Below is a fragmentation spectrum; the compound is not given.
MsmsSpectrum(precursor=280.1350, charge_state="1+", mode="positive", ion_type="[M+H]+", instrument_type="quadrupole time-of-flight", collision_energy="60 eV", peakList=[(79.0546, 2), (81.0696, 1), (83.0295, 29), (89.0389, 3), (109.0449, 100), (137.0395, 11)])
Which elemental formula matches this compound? C15H18FNO3
Proposed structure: Cc1c(F)cccc1C(=O)N1CCC(CC(=O)O)CC1
